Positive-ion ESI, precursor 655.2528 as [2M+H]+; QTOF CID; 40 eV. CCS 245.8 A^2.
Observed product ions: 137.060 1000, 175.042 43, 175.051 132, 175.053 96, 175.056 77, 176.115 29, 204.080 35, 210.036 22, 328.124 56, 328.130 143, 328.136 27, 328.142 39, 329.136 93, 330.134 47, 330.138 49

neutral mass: 327.1219
formula: C17H17N3O4
precursor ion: C34H35N6O8+
smiles: COc1ccc(CNC(=O)c2ccc3c(c2)[nH]c(=O)n3C)cc1O
